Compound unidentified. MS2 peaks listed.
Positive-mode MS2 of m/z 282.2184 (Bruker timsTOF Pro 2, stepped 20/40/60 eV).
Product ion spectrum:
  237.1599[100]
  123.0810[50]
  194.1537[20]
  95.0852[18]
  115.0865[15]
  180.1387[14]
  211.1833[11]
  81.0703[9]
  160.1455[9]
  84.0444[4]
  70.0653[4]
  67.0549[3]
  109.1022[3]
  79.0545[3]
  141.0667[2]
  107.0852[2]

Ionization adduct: [M+NH4]+
Suggest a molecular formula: C15H24N2O2
Assigned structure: CC1CCC(C(N)=O)CN1C(=O)C=C1CCCCC1
